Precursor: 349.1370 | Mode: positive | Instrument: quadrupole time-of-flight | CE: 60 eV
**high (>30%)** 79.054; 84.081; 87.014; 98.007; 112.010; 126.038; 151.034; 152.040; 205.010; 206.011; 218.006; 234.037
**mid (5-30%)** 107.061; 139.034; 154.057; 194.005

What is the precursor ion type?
[M+H]+
What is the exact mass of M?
348.1290
MS2 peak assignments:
234.037 C7H12N3O2S2+, 218.006 C6H8N3O2S2+, 205.010 C6H9N2O2S2+, 152.040 C7H8N2S+, 112.010 C4H4N2S+, 98.007 C4H4NS+, 84.081 C5H10N+, 79.054 C6H7+
Mass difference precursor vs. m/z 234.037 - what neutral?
C6H13NO
What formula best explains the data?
C13H24N4O3S2
Contained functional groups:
methoxy; tertiary amine; aniline nitrogen; sulfonamide; piperazine; thiazole
Inferred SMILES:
COCCN1C(C)CN(c2nc(C)c(S(N)(=O)=O)s2)CC1C
Library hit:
2-[4-(2-methoxyethyl)-3,5-dimethylpiperazin-1-yl]-4-methyl-1,3-thiazole-5-sulfonamide
